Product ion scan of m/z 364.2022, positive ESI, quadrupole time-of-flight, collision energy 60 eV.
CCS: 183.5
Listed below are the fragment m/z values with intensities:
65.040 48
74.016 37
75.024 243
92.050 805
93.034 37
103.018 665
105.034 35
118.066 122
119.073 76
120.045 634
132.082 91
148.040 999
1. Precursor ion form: [M+H]+
2. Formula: C22H25N3O2
3. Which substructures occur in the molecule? amide, aniline nitrogen, benzene ring, piperidine
4. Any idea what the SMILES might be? NC(=O)c1cccc(C(=O)N2CCC(CN3CCc4ccccc43)CC2)c1
